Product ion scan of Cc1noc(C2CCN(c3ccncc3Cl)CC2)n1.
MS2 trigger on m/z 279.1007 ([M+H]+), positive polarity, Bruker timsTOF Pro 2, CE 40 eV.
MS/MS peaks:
83.0242 38
114.0109 52
141.0222 100
159.0921 27
187.0877 29
195.0691 62
